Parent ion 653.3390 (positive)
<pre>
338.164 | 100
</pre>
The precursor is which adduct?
[2M+Na]+
So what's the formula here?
C18H22FN3O
Which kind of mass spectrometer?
Bruker timsTOF Pro 2
Energy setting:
60 eV
CCS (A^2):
240.6
